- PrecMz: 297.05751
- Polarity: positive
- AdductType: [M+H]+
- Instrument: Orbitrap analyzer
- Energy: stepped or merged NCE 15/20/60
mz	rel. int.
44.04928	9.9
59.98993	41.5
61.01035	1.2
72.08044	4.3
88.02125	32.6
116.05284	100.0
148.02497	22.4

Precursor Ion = C10H21N2S4+
Formula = C10H20N2S4
Class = Amines
Smiles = S=C(SSC(=S)N(CC)CC)N(CC)CC
Name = disulfiram
